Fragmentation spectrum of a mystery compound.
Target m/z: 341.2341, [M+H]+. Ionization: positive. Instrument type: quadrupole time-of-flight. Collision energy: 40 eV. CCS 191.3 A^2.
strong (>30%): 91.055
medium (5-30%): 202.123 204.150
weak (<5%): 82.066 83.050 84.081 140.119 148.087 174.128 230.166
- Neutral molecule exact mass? 340.2263
- What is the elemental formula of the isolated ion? C20H29N4O+
- Top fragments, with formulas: 204.150 C12H18N3+, 202.123 C13H16NO+, 91.055 C7H7+
- Determine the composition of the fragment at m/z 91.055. C7H7+
- From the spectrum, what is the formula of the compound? C20H28N4O
- What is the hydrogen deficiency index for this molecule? 9
- What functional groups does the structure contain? amide; tertiary amine; benzene ring; pyrrolidine; pyrazole
- Deduced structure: CC(C)c1nn(C)cc1NC(=O)C1CN(Cc2ccccc2)CC1C
